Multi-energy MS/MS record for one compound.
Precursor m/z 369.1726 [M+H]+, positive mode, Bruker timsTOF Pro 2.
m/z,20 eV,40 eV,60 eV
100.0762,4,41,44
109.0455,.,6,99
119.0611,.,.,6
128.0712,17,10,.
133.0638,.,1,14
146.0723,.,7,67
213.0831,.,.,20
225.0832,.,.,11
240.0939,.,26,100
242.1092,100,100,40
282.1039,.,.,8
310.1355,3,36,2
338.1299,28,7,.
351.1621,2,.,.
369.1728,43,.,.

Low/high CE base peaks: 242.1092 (C14H13FN3+) / 240.0939 (C14H11FN3+).
1. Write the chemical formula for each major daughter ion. 338.1299 C19H17FN3O2+, 310.1355 C18H17FN3O+, 242.1092 C14H13FN3+, 240.0939 C14H11FN3+, 225.0832 C14H10FN2+, 128.0712 C6H10NO2+, 109.0455 C7H6F+, 100.0762 C5H10NO+
2. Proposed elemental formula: C20H21FN4O2
3. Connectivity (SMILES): CNC(=O)CCCC(=O)Nc1ccc2[nH]c(Cc3ccc(F)cc3)nc2c1
